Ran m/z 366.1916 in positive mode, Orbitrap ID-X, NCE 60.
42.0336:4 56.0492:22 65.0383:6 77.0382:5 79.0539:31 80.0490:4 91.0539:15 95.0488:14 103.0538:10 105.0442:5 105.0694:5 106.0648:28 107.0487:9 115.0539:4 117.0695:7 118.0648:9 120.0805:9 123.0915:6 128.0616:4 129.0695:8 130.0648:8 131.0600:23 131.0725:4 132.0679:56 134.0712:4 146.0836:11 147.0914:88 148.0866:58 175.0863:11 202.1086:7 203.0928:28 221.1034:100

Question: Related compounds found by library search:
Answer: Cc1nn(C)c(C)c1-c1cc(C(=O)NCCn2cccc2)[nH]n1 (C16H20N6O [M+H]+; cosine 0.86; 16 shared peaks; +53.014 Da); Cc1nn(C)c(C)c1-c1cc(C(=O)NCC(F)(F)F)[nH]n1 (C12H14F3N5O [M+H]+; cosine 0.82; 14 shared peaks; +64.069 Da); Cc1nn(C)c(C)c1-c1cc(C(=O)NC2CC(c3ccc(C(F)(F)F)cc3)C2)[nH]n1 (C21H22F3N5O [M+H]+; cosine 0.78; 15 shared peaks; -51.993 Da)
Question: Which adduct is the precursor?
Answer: [M+H]+
Question: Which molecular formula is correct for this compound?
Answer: C20H23N5O2
Question: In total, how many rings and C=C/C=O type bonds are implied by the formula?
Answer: 12
Question: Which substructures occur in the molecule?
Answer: amide, benzene ring, morpholine, pyrazole
Question: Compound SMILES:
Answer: c1c(-c2c(C)nn(C)c2C)n[nH]c1C(=O)N1CCOC(c2ccccc2)C1
